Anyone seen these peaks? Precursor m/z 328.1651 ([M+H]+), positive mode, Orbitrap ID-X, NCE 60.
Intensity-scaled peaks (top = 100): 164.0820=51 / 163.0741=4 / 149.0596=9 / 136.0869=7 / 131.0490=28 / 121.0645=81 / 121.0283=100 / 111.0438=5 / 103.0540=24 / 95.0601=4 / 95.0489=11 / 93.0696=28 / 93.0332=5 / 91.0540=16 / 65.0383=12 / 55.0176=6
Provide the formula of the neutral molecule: C18H21N3O3
Give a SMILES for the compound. CCOc1ccccc1C(=O)N1CCN(C)c2nc(OC)ccc21
